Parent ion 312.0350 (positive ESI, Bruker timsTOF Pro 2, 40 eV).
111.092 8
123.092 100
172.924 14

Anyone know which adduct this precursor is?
[M+H]+
What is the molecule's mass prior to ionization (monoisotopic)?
311.0269
Neutral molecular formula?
C12H14BrN3O2
Can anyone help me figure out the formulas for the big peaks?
172.924 C5H2BrO2+, 123.092 C7H11N2+, 111.092 C6H11N2+
Can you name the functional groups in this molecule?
amide; furan; pyrazole; aryl bromide
Structure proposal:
Cc1nn(C)c(C)c1CNC(=O)c1ccc(Br)o1
